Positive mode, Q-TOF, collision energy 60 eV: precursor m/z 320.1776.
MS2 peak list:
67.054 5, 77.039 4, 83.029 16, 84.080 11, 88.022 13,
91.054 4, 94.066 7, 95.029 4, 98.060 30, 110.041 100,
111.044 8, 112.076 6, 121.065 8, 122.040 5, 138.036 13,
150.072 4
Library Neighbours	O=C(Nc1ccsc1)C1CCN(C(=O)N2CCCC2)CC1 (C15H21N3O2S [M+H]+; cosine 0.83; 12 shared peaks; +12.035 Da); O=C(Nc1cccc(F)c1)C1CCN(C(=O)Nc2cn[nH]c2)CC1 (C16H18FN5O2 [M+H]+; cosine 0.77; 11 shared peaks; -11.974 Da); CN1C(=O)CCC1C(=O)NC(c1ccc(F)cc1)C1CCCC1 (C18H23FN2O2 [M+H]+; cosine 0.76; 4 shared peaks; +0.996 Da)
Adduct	[M+H]+
Candidate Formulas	C10H22FN9S (+0.1 ppm), C17H22FN3O2 (+2.3 ppm), C20H21N3O (+5.8 ppm), C12H20F3N7 (-9.1 ppm); 23 CHNOPSFCl formulas within 10 ppm
Formula	C17H22FN3O2
Fragments	138.036 C7H5FNO+, 122.040 C7H5FN+, 112.076 C6H10NO+, 110.041 C6H5FN+, 98.060 C5H8NO+, 94.066 C6H8N+, 84.080 C5H10N+, 67.054 C5H7+
Smiles	O=C(Nc1ccc(F)cc1)C1CCN(C(=O)N2CCCC2)CC1
